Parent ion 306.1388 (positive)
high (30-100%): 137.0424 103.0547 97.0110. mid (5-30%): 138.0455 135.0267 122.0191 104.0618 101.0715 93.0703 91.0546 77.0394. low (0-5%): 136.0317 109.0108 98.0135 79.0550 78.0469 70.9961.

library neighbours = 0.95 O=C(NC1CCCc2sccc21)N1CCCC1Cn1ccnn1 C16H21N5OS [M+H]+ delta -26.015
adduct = [M+H]+
candidate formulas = C9H22F2N3O4P (-0.2 ppm), C14H19N5OS (+1.6 ppm), C11H17F6N3 (-3.7 ppm), C15H20N3O2P (+7.2 ppm); 27 CHNOPSFCl formulas within 10 ppm
formula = C14H19N5OS
smiles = CC(Cn1cncn1)NC(=O)NC1CCCc2sccc21
instrument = Bruker timsTOF Pro 2
collision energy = 60 eV
ccs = 165.2
